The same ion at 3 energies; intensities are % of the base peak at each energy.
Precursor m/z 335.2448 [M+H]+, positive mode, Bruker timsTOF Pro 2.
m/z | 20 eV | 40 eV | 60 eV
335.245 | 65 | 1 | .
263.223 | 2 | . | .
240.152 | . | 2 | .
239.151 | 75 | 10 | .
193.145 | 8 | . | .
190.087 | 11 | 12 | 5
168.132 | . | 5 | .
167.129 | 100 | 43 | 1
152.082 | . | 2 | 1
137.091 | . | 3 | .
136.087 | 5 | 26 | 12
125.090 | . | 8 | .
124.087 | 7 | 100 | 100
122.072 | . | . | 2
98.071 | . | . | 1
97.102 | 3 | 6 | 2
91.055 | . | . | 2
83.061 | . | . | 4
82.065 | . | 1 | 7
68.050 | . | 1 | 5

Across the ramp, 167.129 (C8H15N4+) is the base peak at the low end and 124.087 (C6H10N3+) at the high end.
- Assign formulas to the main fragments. 239.151 C11H19N4O2+, 167.129 C8H15N4+, 136.087 C7H10N3+, 124.087 C6H10N3+
- Identify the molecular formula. C18H30N4O2
- Deduced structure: CC(OC1CCCCCC1)C(=O)N(C)Cc1nnc(C2CC2)n1C
- Proposed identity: 2-(cycloheptyloxy)-N-[(5-cyclopropyl-4-methyl-4H-1,2,4-triazol-3-yl)methyl]-N-methylpropanamide
